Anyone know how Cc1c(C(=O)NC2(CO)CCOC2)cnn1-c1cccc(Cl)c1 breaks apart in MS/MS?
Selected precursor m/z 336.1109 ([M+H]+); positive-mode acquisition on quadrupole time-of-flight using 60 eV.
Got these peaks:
mz:111.000 ab:50 (C6H4Cl+) | mz:150.011 ab:31 | mz:152.027 ab:45 | mz:155.061 ab:35 (C10H7N2+) | mz:156.068 ab:28 (C10H8N2+) | mz:164.027 ab:30 | mz:184.064 ab:25 | mz:219.033 ab:100 (C11H8ClN2O+)
CCS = 183.4
